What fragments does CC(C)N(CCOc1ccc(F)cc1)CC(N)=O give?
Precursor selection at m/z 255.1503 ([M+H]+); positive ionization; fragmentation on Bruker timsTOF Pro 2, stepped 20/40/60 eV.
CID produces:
MZ:255.1507 | ab:26 | ion:C13H20FN2O2+
MZ:213.1041 | ab:21 | ion:C10H14FN2O2+
MZ:210.1293 | ab:59 | ion:C12H17FNO+
MZ:168.0824 | ab:100 | ion:C9H11FNO+
MZ:143.1180 | ab:2 | ion:C7H15N2O+
MZ:139.0555 | ab:13 | ion:C8H8FO+
MZ:119.0491 | ab:3 | ion:C8H7O+
MZ:111.0605 | ab:7 | ion:C7H8F+
MZ:109.0450 | ab:13 | ion:C7H6F+
MZ:101.0711 | ab:4 | ion:C4H9N2O+
MZ:95.0293 | ab:12 | ion:C6H4F+
MZ:91.0544 | ab:8 | ion:C7H7+
MZ:75.0230 | ab:3 | ion:C6H3+
MZ:72.0446 | ab:3 | ion:C3H6NO+
Ion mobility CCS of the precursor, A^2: 159.0
